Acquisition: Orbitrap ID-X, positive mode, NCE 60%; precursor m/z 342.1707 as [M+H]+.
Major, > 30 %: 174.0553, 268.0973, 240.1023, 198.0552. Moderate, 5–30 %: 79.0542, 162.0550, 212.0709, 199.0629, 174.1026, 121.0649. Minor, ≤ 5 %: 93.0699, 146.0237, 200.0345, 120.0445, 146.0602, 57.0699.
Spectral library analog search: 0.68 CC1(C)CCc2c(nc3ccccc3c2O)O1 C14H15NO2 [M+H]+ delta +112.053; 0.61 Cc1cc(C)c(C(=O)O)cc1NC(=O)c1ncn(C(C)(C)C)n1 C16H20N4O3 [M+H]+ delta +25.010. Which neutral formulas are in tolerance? C15H26F3NO2S (-0.6 ppm), C20H23NO4 (+2.1 ppm), C14H25F2NO6 (-4.6 ppm); 19 CHNOPSFCl formulas within 5 ppm. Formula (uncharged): C20H23NO4. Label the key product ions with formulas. 268.0973 C16H14NO3+, 240.1023 C15H14NO2+, 198.0552 C12H8NO2+, 174.0553 C10H8NO2+, 79.0542 C6H7+. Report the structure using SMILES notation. CC(C)COC(=O)c1ccccc1N1C(=O)C2C3CCC(C3)C2C1=O.
